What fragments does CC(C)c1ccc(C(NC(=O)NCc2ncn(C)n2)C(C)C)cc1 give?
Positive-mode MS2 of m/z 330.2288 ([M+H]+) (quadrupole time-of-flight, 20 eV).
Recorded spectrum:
m/z (Th),height,label
175.149,65,C13H19+
156.089,13,C5H10N5O+
133.102,11,C10H13+
113.083,100,C4H9N4+
96.056,15,C4H6N3+
Ion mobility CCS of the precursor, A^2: 185.7
